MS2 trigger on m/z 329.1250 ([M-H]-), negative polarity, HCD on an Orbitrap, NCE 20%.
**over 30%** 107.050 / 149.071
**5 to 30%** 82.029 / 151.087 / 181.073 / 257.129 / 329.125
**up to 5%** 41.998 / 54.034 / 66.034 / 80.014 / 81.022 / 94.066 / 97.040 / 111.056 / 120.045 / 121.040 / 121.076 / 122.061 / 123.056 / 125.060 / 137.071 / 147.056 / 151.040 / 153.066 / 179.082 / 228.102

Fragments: 181.073 C7H9N4O2-; 107.050 C7H7O-; 82.029 C4H4NO-
Diagnostic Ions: 41.998 = cyanate
Formula: C16H18N4O4
Rdbe: 10
Smiles: O=C(O)Cn1cc(C(=O)N2CCC(OCc3ccccc3)C2)nn1
